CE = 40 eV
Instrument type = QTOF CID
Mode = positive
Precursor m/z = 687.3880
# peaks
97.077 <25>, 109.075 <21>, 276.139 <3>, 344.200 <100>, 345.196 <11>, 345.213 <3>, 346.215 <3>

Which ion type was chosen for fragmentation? [2M+H]+
exact_mass_neutral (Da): 343.1896
What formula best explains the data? C19H25N3O3
Give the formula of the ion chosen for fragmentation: C38H51N6O6+
Note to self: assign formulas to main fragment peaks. 109.075 C6H9N2+, 97.077 C5H9N2+
What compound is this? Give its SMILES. COc1ccc(C(=O)NCc2cnn(C)c2C)cc1OC1CCCC1
